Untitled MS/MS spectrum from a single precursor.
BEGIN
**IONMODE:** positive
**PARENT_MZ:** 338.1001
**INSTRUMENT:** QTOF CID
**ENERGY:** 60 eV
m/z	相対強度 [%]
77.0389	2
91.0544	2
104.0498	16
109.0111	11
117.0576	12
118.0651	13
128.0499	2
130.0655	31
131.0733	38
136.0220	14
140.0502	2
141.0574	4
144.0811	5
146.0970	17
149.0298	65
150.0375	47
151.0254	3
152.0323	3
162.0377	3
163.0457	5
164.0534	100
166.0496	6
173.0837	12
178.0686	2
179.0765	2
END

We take [M+H]+, so the intact neutral weighs 338.1001 - 1.0073 = 337.0928 Da.
Accurate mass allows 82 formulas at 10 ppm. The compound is C15H19N3O2S2 (+2.8 ppm, 8 rings plus double bonds).
What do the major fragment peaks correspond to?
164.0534 C9H10NS+, loss of C6H10N2O2S
150.0375 C8H8NS+, loss of C7H12N2O2S
149.0298 C8H7NS+, loss of C7H13N2O2S
146.0970 C10H12N+, loss of C5H8N2O2S2
136.0220 C7H6NS+, loss of C8H14N2O2S
118.0651 C8H8N+, loss of C7H12N2O2S2
117.0576 C8H7N+, loss of C7H13N2O2S2
This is 4-[(1,2-dimethyl-1H-imidazol-4-yl)sulfonyl]-2,3-dimethyl-3,4-dihydro-2H-1,4-benzothiazine (C15H19N3O2S2): S(=O)(=O)(c1cn(C)c(C)n1)N1c2ccccc2SC(C)C1C
Similar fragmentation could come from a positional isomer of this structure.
